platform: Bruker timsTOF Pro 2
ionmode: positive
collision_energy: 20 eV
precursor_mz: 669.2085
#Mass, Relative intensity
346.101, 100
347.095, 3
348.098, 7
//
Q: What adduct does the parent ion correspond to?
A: [2M+Na]+
Q: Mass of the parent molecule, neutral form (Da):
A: 323.1104
Q: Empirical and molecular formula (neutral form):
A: C15H18FN3O2S
